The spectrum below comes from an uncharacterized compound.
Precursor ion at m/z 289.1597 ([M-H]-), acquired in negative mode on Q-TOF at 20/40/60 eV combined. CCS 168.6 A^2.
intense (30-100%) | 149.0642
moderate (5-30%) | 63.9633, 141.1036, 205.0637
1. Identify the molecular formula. C13H26N2O3S
2. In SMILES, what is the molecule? S(=O)(=O)(CCC(C)(C)C)N1CCCCC1C(=O)NC
3. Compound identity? 1-(3,3-dimethylbutanesulfonyl)-N-methylpiperidine-2-carboxamide
